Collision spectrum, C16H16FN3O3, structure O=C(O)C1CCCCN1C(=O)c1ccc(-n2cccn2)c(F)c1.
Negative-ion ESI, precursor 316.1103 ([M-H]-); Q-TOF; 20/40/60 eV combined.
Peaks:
110.060 7
114.034 42
134.040 2
141.045 33
161.052 100
243.094 4
244.124 3
252.114 44
270.104 8
272.120 9
316.110 49
